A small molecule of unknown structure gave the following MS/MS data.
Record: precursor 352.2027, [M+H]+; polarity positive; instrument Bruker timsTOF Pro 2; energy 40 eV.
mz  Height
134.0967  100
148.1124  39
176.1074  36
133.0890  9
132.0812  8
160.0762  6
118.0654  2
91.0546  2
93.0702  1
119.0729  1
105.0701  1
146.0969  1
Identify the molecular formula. C21H25N3O2. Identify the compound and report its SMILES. c12ccccc1CC(C(N)=O)CN2C(=O)CCc1cccc(N(C)C)c1.
